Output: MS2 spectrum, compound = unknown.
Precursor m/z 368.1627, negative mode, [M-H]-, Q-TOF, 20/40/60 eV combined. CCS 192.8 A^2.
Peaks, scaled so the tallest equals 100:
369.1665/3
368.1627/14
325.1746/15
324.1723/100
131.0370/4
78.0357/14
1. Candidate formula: C20H23N3O4
2. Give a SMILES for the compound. CC1CN(Cc2ccccc2NC(=O)c2ccc(C(=O)O)nc2)CC(C)O1
